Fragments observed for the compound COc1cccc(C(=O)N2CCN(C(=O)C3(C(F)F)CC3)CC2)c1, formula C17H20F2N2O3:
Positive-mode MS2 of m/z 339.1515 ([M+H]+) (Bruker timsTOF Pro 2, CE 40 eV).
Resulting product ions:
strong (>30%): 135.0451 107.0500
medium (5-30%): 119.0314 92.0266 77.0398
weak (<5%): 91.0363
